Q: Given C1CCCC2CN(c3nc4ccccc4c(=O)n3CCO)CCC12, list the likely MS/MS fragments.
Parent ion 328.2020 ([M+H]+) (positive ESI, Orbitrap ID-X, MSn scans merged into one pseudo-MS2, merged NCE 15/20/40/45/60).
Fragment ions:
major [over 30%]: m/z 90.0337,146.0235,189.0658 [C10H9N2O2+],328.2016 [C19H26N3O2+]
moderate [5 to 30%]: m/z 63.0228 [C5H3+],64.0181
minor [up to 5%]: m/z 81.0334,140.1432 [C9H18N+],145.0395 [C8H5N2O+]
